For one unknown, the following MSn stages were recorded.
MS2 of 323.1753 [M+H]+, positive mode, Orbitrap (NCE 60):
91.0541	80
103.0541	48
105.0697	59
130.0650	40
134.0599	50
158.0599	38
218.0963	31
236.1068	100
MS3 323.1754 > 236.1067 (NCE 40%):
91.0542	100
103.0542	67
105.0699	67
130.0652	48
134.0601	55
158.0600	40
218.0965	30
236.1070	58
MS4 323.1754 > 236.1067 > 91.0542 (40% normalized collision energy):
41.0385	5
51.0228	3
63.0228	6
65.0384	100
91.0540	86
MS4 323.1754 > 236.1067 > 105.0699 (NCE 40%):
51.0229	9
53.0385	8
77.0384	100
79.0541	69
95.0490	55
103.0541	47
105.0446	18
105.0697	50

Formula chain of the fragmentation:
C20H23N2O2+ -(C4H9NO)-> C16H14NO+ -(C9H7NO)-> C7H7+
C20H23N2O2+ -(C4H9NO)-> C16H14NO+ -(C8H5NO)-> C8H9+
{"formula": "C20H22N2O2", "smiles": "CC(C)NC(=O)C(Cc1ccccc1)N1Cc2ccccc2C1=O"}
